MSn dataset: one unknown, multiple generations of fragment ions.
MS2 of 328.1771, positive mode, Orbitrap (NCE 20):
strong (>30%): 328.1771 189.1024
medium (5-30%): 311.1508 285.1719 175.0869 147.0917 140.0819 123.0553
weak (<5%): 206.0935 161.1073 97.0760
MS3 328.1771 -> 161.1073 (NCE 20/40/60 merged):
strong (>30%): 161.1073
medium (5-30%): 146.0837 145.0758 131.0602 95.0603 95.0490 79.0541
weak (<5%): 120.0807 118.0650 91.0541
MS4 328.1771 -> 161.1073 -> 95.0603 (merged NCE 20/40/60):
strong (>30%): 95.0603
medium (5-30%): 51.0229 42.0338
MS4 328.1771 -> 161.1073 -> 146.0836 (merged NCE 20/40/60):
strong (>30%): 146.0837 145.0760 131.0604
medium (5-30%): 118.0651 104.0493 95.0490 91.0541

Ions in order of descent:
C17H22N5O2+ -(C7H9N3O2)-> C10H13N2+ -(C5H6)-> C5H7N2+
C17H22N5O2+ -(C7H9N3O2)-> C10H13N2+ -(CH3)-> C9H10N2+
Question: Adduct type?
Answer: [M+H]+
Question: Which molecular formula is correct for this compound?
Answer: C17H21N5O2
Question: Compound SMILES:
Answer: n1(C)nccc1C12CCC(C1)C2C(=O)NCCc1cnc(=O)[nH]c1
